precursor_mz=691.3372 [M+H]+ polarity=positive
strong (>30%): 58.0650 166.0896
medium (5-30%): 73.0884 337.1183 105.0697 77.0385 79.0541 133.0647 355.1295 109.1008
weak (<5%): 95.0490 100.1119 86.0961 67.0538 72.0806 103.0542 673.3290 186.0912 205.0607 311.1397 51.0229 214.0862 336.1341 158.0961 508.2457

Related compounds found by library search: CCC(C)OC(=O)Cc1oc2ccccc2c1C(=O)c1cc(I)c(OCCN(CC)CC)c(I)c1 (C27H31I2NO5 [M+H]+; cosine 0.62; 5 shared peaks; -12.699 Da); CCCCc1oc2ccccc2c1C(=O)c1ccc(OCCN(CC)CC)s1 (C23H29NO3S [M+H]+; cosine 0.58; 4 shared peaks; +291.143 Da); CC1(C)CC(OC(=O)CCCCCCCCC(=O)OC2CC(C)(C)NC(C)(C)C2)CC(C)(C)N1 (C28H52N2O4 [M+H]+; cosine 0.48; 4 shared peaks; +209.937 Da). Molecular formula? C34H50N4O9S. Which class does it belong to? Macrolide lactams. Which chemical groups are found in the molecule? lactone, lactam, sulfone, ketone, alcohol, tertiary amine, pyrrolidine. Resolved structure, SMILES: CCN(CC)CCS(=O)(=O)C1CCN2C(=O)c3coc(n3)CC(=O)CC(O)C=C(C)C=CCNC(=O)C=CC(C)C(C(C)C)OC(=O)C12. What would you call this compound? Dalfopristin. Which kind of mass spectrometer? Orbitrap ID-X, MSn scans merged into one pseudo-MS2. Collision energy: merged NCE 20/30/40/60.
